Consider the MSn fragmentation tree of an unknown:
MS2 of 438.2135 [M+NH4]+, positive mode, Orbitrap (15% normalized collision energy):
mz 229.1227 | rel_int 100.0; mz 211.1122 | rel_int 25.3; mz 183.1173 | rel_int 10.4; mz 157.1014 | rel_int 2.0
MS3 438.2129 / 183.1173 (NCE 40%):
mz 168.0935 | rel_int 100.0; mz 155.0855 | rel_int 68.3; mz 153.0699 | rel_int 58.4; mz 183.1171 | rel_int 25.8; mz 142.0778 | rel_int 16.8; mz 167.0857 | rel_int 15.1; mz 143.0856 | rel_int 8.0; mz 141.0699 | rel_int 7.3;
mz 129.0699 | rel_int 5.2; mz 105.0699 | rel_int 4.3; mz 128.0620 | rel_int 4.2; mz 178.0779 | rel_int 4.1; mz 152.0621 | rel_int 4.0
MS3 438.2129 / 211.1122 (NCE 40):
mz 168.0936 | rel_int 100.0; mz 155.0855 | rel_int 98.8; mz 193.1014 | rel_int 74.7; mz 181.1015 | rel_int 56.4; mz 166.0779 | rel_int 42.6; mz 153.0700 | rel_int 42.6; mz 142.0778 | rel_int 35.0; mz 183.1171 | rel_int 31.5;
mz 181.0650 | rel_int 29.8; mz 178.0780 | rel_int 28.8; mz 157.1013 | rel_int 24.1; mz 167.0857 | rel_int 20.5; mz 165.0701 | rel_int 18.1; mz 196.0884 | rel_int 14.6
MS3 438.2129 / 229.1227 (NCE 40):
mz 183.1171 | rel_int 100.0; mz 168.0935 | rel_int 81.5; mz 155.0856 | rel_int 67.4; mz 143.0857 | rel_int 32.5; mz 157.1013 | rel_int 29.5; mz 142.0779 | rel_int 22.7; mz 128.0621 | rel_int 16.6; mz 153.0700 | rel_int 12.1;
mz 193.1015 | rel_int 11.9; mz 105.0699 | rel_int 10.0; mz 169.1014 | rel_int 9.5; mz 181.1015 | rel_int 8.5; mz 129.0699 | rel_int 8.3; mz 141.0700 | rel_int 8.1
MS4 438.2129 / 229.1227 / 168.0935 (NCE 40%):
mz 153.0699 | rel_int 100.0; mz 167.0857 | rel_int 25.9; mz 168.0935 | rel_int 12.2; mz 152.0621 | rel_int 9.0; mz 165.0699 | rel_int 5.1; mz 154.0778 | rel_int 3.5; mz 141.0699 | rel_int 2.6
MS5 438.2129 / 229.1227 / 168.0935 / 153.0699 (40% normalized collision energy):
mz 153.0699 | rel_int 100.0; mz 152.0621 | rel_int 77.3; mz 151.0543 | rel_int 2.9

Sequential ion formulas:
C22H32NO8+, minus C8H17NO8 gives C14H15+
C22H32NO8+, minus C7H17NO7 gives C15H15O+
C22H32NO8+, minus C7H15NO6 gives C15H17O2+
Based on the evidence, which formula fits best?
C22H28O8
Natural-product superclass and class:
Terpenoids; Sesquiterpenoids
Give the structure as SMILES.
C=C1C(=O)OC2C=C(C)C(OC(C)=O)CC=C(C)CC(OC(=O)C(=CCO)CO)C12
